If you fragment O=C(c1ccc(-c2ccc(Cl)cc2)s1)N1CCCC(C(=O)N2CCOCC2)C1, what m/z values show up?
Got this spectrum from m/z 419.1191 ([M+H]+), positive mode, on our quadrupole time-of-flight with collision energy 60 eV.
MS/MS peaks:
above 30% of base peak | 149.0160,220.9832
5-30% | 192.9878
below 5% | 114.0560,182.1183
CCS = 204.7
